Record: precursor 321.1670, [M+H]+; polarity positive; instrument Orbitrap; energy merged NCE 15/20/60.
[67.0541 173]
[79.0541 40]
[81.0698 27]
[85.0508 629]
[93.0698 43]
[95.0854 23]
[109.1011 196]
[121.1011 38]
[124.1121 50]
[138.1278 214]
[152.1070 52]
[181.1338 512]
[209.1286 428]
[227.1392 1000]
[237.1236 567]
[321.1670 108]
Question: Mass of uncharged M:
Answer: 320.1597
Question: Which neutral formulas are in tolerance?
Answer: C14H25F5S (0.0 ppm), C14H20N6O3 (+0.1 ppm), C9H21ClN10O (+2.8 ppm), C19H22F2O2 (+2.9 ppm); 16 CHNOPSFCl formulas within 5 ppm
Question: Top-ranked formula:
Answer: C14H20N6O3
Question: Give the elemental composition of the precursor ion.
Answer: C14H21N6O3+
Question: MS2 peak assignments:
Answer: 237.1236 C12H17N2O3+, 209.1286 C11H17N2O2+, 181.1338 C10H17N2O+, 138.1278 C9H16N+, 85.0508 C2H5N4+
Question: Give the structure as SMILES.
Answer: CCC1CCC2(CC1)NC(=O)N(CC(=O)Nc1ncn[nH]1)C2=O
